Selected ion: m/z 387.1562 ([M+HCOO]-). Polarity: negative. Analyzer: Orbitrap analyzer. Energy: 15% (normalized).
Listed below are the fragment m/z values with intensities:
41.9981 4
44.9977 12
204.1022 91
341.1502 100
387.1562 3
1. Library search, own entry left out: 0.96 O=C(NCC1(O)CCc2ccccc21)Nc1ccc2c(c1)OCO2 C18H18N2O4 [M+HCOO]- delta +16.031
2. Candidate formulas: C19H22N2O4 (+0.1 ppm), C17H24F2N2OS (+0.7 ppm), C16H26ClF3O2 (+1.9 ppm), C13H23N6O3P (+3.1 ppm), C15H29F2O2PS (-4.1 ppm); 27 CHNOPSFCl formulas within 5 ppm
3. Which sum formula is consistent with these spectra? C19H22N2O4
4. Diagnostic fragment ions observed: 41.9981 = cyanate
5. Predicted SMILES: CC(O)(CCc1ccccc1)CNC(=O)Nc1ccc2c(c1)OCO2
